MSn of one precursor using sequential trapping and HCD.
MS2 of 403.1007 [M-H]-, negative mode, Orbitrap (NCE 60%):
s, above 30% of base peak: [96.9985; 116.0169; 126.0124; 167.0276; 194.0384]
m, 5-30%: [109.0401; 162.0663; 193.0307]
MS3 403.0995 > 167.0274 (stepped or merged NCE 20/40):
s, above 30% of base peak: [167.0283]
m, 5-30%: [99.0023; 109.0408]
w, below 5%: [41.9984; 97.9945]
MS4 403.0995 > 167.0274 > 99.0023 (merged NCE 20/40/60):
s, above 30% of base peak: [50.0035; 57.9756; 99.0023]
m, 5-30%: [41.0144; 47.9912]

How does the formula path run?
C19H20ClN4O2S- -(C10H12N4OS)-> C9H8ClO-
1. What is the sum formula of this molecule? C19H21ClN4O2S
2. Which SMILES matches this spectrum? O=C(CCCSc1ccc(NC(=O)C2CC2)nn1)NCc1ccccc1Cl
